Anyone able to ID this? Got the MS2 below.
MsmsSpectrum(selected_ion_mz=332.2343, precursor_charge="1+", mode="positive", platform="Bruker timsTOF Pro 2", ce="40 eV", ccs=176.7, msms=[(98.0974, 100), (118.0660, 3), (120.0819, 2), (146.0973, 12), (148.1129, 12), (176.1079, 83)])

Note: [M+H]+ assumed; M = 332.2343 - 1.0073 = 331.2270 Da.
Considering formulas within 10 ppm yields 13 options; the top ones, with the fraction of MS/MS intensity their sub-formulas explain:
C12H29N9S +1.1 ppm, 53%
C19H29N3O2 +3.2 ppm, 99%
C14H27F2N7 -7.8 ppm, 53%
C12H26FN9O +7.8 ppm, 53%
C24H29N -9.0 ppm, 60%
Checked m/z 176.1079 again - fits C11H14NO+ under C19H29N3O2, nothing fits under C24H29N.
Assigned: C19H29N3O2; ppm error +3.2; rings + double bonds 7.
Product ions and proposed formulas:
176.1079 C11H14NO+, loss of C8H16N2O
148.1129 C10H14N+, loss of C9H16N2O2
146.0973 C10H12N+, loss of C9H18N2O2
118.0660 C8H8N+, loss of C11H22N2O2
98.0974 C6H12N+, loss of C13H18N2O2
Cleavage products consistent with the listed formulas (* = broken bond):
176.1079 *Cc1ccccc1N1CCOCC1
118.0660 *c1ccccc1CN(*)C
98.0974 *C1(C)CCCCN1
Everything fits CN(Cc1ccccc1N1CCOCC1)C(=O)C1(C)CCCCN1, a C19H29N3O2 molecule.
